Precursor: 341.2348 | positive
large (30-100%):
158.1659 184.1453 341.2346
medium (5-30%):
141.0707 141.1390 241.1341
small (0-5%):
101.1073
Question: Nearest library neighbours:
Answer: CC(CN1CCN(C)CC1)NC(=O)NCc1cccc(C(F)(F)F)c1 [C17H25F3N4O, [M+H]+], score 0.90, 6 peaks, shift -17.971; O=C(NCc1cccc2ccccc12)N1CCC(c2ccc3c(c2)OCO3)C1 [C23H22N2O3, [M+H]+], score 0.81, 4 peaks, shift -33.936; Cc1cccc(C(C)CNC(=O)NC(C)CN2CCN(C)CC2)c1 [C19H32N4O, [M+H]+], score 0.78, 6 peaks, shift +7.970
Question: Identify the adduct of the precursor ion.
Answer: [M+H]+
Question: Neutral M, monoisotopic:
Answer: 340.2263
Question: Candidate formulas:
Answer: C18H33N2O2P (-1.3 ppm), C12H30ClFN8 (+2.7 ppm), C20H28N4O (+3.6 ppm), C10H26F2N10O (+4.7 ppm), C20H36S2 (+4.9 ppm); 19 CHNOPSFCl formulas within 10 ppm
Question: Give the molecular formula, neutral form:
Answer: C20H28N4O
Question: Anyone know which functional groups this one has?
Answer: tertiary amine; urea; benzene ring; piperazine
Question: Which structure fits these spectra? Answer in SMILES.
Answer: CC(CN1CCN(C)CC1)NC(=O)NCc1cccc2ccccc12
Question: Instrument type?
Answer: Bruker timsTOF Pro 2
Question: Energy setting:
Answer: 20 eV
Question: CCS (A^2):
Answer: 182.5
